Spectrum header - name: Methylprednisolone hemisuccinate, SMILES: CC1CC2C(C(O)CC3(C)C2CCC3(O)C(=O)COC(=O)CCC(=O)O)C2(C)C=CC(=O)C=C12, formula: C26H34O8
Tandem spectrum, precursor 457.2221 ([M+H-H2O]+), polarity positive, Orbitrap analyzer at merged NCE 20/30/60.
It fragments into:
101.023[71.4] "C4H5O3+", 121.064[50.5] "C8H9O+", 135.080[92.1] "C9H11O+", 161.096[99.7] "C11H13O+", 185.096[45.9] "C13H13O+", 187.111[31.3] "C13H15O+", 209.096[36.9] "C15H13O+", 211.112[44.4] "C15H15O+", 251.142[34.2] "C18H19O+", 253.159[100.0] "C18H21O+", 303.175[43.0] "C22H23O+", 321.185[38.4] "C22H25O2+"
